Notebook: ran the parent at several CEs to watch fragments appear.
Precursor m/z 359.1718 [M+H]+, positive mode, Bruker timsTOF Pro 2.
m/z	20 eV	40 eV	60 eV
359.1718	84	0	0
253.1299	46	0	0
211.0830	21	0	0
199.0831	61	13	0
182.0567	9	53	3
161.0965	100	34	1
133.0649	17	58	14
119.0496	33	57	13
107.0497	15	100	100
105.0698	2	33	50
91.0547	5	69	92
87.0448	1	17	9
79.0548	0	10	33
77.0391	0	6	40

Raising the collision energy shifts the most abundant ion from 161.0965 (C11H13O+) to 107.0497 (C7H7O+).
Peak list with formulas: 211.0830 C8H11N4O3+, 199.0831 C7H11N4O3+, 182.0567 C7H8N3O3+, 161.0965 C11H13O+, 133.0649 C9H9O+, 119.0496 C8H7O+, 107.0497 C7H7O+, 105.0698 C8H9+
Empirical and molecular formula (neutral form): C18H22N4O4
Structure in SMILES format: O=C(NCc1ccccc1OCC1CC1)c1cn(C2COCC2O)nn1
